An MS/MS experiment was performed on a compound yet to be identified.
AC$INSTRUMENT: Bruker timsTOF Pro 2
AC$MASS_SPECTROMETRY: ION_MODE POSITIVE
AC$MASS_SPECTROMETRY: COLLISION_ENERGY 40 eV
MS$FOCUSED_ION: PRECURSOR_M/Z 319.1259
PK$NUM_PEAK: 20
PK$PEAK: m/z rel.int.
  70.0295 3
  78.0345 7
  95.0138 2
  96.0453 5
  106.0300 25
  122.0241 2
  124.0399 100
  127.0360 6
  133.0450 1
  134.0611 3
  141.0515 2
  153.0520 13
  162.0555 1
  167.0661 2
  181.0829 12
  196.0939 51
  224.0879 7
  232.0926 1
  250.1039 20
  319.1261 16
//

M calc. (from [M+H]+): 319.1259 - 1.0073 = 318.1186 Da
Formula: C17H16F2N2O2, +2.0 ppm, RDBE 10 (one of 54 candidates at 10 ppm).
Formulas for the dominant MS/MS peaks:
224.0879 C12H12F2NO+, loss of C5H5NO
196.0939 C11H12F2N+, loss of C6H5NO2
181.0829 C11H11F2+, loss of C6H6N2O2
153.0520 C9H7F2+, loss of C8H10N2O2
124.0399 C6H6NO2+, loss of C11H11F2N
Likely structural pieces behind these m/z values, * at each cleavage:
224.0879 *C(=O)N1CCC(c2ccc(F)c(F)c2)CC1
196.0939 *N1CCC(c2ccc(F)c(F)c2)CC1
181.0829 *CCC(CC*)c1ccc(F)c(F)c1
124.0399 *C(=O)c1ccc(O)nc1
Taken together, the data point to O=C(c1ccc(O)nc1)N1CCC(c2ccc(F)c(F)c2)CC1 (C17H16F2N2O2).
